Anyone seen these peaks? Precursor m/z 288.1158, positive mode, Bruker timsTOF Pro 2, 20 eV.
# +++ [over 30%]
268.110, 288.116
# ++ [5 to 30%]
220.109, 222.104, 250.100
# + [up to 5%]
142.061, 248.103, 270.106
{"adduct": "[M+H]+", "formula": "C12H15F2N3O3", "smiles": "O=C(O)Cn1ccc(NC(=O)C2CCC(F)(F)CC2)n1"}
